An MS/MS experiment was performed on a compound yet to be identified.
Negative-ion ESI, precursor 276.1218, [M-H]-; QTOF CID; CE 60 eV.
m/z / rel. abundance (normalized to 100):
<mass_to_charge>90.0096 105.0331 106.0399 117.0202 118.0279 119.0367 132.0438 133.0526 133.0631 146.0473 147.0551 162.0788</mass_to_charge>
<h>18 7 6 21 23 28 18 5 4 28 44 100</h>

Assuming [M-H]-, subtracting the adduct gives 276.1218 + 1.0073 = 277.1291 Da for the neutral.
At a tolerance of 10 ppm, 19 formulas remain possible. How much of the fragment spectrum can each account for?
C11H15N7O2 +1.3 ppm, 100%
C6H15F4N7O +6.0 ppm, 53%
C10H19N3O6 +6.1 ppm, 60%
C15H19NO4 -8.4 ppm, 97%
Taking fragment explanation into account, C11H15N7O2 ranks highest (+1.3 ppm; RDBE 8).
The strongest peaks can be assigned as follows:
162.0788 C7H8N5-, loss of C4H6N2O2
146.0473 C6H4N5-, loss of C5H10N2O2
133.0526 C6H5N4-, loss of C5H9N3O2
119.0367 C5H3N4-, loss of C6H11N3O2
117.0202 C5HN4-, loss of C6H13N3O2
Which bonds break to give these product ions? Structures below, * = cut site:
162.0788 *n1cnc2c(N(C)C)ncnc21
133.0526 *Cn1cnc2c(*)ncnc21
119.0367 *c1ncnc2c1ncn2*
117.0202 *c1ncnc2c1ncn2*
Record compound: 1-{2-[6-(dimethylamino)-9H-purin-9-yl]acetyl}-3-methylurea [C11H15N7O2] N(C(=O)Cn1cnc2c(N(C)C)ncnc21)C(=O)NC
